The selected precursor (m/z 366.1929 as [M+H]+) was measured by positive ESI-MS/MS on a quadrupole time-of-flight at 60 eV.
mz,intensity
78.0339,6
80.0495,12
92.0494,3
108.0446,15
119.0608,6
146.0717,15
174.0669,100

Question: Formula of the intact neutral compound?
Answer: C20H23N5O2
Question: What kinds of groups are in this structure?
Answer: amide, pyridine, pyrazole, pyrimidine
Question: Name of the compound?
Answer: N-{[2-(cyclopentyloxy)pyridin-3-yl]methyl}-5,7-dimethylpyrazolo[1,5-a]pyrimidine-3-carboxamide
Question: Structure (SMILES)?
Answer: Cc1cc(C)n2ncc(C(=O)NCc3cccnc3OC3CCCC3)c2n1
